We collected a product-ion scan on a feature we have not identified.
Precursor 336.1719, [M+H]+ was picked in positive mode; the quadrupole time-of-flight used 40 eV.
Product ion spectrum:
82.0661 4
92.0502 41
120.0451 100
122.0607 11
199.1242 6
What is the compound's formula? C20H21N3O2
Canonical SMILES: c1cc(C(=O)N2CCC(C3C(=O)Nc4ccccc43)CC2)cnc1C
